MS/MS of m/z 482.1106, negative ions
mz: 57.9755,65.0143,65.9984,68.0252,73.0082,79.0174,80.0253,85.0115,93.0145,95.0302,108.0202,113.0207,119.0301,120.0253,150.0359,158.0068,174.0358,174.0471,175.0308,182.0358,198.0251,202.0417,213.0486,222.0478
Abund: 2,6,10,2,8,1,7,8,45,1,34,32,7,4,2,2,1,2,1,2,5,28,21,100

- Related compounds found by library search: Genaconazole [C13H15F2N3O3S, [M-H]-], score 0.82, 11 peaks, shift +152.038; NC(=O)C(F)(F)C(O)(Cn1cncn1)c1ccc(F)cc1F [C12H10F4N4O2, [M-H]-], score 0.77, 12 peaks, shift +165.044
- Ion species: [M+HCOO]-
- What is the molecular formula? C22H17F2N5OS
- Any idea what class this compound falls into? Phenylpropanes
- Substructures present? alcohol; nitrile; benzene ring; thiazole; aryl fluoride
- Name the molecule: Isavuconazole
- Propose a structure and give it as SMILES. CC(c1nc(-c2ccc(C#N)cc2)cs1)C(O)(Cn1cncn1)c1cc(F)ccc1F
- Instrument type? Orbitrap ID-X, MSn scans merged into one pseudo-MS2
- Collision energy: merged NCE 15/20/40/60
